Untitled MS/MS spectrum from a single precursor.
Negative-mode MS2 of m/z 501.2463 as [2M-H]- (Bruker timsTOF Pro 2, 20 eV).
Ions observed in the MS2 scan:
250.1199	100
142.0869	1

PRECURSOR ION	C24H33N6O6-
FORMULA	C12H17N3O3
GROUPS	carboxylic acid; amide; piperidine; pyrazole
SMILES	C1CC(C(=O)O)CC(C)N1C(=O)c1cn[nH]c1C
